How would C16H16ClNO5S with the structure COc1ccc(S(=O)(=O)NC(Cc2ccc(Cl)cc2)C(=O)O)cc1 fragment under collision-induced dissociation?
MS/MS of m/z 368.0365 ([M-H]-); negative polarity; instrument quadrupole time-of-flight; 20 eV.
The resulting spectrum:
171.0124	100	C7H7O3S-
181.0072	18	C9H6ClO2-
186.0233	12	C7H8NO3S-
368.0371	77	C16H15ClNO5S-
CCS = 185.6
